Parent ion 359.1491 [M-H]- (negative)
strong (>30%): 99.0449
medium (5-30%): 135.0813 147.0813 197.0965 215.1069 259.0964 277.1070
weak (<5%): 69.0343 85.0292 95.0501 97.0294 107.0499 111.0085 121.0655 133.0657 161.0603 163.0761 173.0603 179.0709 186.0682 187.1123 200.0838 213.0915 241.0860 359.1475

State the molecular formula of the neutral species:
C20H24O6
Calculated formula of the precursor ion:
C20H23O6-
Predicted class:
Prenol lipids / Terpene lactones
Which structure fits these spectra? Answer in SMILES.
C=C1C(=O)OC2CC(C)=CC(=O)C=C(C)C(OC(=O)C(C)=CC)C(O)C12
Instrument:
Orbitrap ID-X
Which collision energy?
NCE 30%
